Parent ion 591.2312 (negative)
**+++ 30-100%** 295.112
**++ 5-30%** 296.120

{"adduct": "[2M-H]-", "formula": "C14H20N2O3S", "fragments": "295.112 C14H19N2O3S-", "instrument": "Bruker timsTOF Pro 2", "collision_energy": "20 eV", "ccs": "248.1"}
